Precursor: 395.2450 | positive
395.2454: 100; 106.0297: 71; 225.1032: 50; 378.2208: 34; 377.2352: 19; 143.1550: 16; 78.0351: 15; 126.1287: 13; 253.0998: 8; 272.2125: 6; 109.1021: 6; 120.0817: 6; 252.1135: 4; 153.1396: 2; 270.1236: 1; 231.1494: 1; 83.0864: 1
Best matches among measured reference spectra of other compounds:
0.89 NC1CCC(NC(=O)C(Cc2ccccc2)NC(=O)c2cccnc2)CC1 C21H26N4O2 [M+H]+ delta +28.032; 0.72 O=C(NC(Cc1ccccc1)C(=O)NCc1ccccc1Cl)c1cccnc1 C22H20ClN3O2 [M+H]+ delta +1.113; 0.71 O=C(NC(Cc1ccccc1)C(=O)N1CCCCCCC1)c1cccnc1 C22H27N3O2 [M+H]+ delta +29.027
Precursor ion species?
[M+H]+
Candidate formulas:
C17H36Cl2N6 (-0.3 ppm), C23H30N4O2 (+2.1 ppm), C18H36FN2O4P (-4.9 ppm), C17H35ClN4O4 (+7.7 ppm); 46 CHNOPSFCl formulas within 10 ppm
Formula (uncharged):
C23H30N4O2
Which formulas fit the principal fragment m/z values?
378.2208 C23H28N3O2+; 377.2352 C23H29N4O+; 272.2125 C17H26N3+; 225.1032 C14H13N2O+; 143.1550 C8H19N2+; 126.1287 C8H16N+; 106.0297 C6H4NO+; 78.0351 C5H4N+
Substructure-indicative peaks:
120.0817 = phenylalanine immonium
Rings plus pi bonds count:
11
Candidate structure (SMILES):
NCC(NC(=O)C(Cc1ccccc1)NC(=O)c1cccnc1)C1CCCCC1
Instrument:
Bruker timsTOF Pro 2
Energy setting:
20/40/60 eV combined
Collision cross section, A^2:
201.8
